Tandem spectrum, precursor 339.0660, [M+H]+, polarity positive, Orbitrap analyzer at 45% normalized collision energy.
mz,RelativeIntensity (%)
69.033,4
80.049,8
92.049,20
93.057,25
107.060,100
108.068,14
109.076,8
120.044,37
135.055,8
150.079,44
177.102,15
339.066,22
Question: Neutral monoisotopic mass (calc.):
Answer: 338.0589
Question: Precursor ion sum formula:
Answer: C16H17Cl2N2O2+
Question: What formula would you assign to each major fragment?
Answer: 177.102 C10H13N2O+, 150.079 C8H10N2O+, 135.055 C7H7N2O+, 120.044 C7H6NO+, 108.068 C6H8N2+, 107.060 C6H7N2+, 93.057 C6H7N+, 92.049 C6H6N+
Question: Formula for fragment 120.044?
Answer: C7H6NO+
Question: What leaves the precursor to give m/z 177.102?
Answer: C6H4Cl2O
Question: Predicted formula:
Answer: C16H16Cl2N2O2
Question: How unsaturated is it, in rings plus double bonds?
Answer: 9
Question: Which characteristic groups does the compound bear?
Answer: amide; benzene ring; pyridine; aryl chloride
Question: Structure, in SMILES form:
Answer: O=C(CCCOc1ccc(Cl)cc1Cl)NCc1ccncc1
